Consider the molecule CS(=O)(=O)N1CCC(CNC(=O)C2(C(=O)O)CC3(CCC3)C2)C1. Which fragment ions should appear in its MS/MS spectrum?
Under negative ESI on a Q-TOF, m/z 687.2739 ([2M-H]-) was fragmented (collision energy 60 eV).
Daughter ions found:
78.9861 = 8 = CH3O2S-, 93.9977 = 6 = CH4NO2S-, 138.0924 = 9 = C8H12NO-, 221.1663 = 26 = C13H21N2O-, 299.1437 = 100 = C14H23N2O3S-
